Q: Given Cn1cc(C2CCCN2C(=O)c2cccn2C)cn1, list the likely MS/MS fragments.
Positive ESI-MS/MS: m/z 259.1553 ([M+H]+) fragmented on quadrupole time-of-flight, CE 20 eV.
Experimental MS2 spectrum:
Minor, ≤ 5 % | 133.0772
Moderate, 5–30 % | 177.1029, 259.1553
Major, > 30 % | 108.0445, 135.0918, 178.0979
CCS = 164.8
